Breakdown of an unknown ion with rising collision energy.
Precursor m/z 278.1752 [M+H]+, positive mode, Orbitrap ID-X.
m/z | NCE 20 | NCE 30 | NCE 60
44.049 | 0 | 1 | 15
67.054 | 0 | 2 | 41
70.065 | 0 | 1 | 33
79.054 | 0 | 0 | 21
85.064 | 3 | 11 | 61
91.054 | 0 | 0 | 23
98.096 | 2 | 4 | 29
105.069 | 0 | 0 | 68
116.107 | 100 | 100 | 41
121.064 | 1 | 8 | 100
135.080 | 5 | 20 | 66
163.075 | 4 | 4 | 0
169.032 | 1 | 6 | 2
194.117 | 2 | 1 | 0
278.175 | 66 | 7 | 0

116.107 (C6H14NO+) rules the low-energy spectrum, and 121.064 (C8H9O+) rules the high-energy one.
Q: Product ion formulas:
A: 135.080 C9H11O+, 121.064 C8H9O+, 116.107 C6H14NO+, 105.069 C8H9+, 98.096 C6H12N+, 91.054 C7H7+, 85.064 C5H9O+, 79.054 C6H7+
Q: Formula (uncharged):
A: C16H23NO3
Q: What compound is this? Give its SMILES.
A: C(CC(=O)N(C)CC1CCCO1)c1cccc(OC)c1
